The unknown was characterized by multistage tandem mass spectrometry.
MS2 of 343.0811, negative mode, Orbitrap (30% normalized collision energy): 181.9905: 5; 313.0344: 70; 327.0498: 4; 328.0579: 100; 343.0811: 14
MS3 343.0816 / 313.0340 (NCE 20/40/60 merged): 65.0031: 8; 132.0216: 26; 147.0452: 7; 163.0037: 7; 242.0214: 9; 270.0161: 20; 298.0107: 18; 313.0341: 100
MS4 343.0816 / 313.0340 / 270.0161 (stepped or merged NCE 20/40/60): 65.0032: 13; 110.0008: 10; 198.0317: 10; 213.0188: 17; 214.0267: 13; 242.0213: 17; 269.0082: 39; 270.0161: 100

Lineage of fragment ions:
C18H15O7-, minus C2H6 gives C16H9O7-, minus C2H3O gives C14H6O6-
- Adduct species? [M-H]-
- Elemental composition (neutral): C18H16O7
- What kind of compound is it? Flavonoids / O-methylated flavonoids
- Output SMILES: COc1ccc(-c2cc(=O)c3c(O)c(OC)c(O)cc3o2)cc1OC
- Name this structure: Eupatilin
